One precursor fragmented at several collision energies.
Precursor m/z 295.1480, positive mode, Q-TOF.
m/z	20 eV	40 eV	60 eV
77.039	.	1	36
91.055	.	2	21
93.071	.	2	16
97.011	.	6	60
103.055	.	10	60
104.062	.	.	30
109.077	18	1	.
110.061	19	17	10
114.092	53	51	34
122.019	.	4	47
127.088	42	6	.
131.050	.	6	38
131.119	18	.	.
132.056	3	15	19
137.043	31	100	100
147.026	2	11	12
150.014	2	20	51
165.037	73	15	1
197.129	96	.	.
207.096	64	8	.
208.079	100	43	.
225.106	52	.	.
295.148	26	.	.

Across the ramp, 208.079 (C11H14NOS+) is the base peak at the low end and 137.043 (C8H9S+) at the high end.
ADDUCT: [M+H]+
FORMULA: C15H22N2O2S
SMILES: Cc1ccc(C2CC2C(=O)NCCNC(=O)C(C)C)s1
NAME: 2-methyl-N-(2-{[2-(5-methylthiophen-2-yl)cyclopropyl]formamido}ethyl)propanamide
